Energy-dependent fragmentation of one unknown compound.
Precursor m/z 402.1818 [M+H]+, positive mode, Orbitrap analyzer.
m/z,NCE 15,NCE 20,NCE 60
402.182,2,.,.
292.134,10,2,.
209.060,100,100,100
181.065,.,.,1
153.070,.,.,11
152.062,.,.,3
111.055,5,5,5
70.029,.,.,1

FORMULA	C24H23N3O3
SMILES	Cc1nccc(OC2CCN(C(=O)c3ccccc3C(=O)c3ccccc3)CC2)n1
